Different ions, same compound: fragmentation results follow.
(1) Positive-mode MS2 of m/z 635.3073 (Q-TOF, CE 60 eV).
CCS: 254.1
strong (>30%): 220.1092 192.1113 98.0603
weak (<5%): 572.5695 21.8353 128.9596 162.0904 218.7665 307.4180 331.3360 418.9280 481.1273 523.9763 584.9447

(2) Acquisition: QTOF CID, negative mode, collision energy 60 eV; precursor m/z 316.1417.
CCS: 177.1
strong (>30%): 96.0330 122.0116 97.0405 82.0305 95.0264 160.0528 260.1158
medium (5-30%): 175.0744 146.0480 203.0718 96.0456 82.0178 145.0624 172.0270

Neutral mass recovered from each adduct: 317.1500 from 635.3073 as [2M+H]+, 317.1490 from 316.1417 as [M-H]-.
{"formula": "C15H19N5O3", "fragments": "from the [M-H]- precursor, 260.1158 C12H14N5O2-, 160.0528 C8H6N3O-, 97.0405 C4H5N2O-, 95.0264 C4H3N2O-, 82.0305 C4H4NO-", "smiles": "Cc1conc1NC(=O)C1CC(=O)N(C)C1c1cnn(C)c1C", "name": "(2S,3S)-2-(1,5-dimethyl-1H-pyrazol-4-yl)-1-methyl-N-(4-methyl-1,2-oxazol-3-yl)-5-oxopyrrolidine-3-carboxamide"}
